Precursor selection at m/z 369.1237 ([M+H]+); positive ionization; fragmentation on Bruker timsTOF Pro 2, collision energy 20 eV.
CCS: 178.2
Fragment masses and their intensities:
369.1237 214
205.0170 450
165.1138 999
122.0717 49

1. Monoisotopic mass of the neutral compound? 368.1152
2. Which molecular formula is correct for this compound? C18H17ClN6O
3. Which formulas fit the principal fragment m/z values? 205.0170 C10H6ClN2O+, 165.1138 C8H13N4+, 122.0717 C6H8N3+
4. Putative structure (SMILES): O=C(c1c[nH]nc1-c1ccc(Cl)cc1)N1CCN(c2ncccn2)CC1
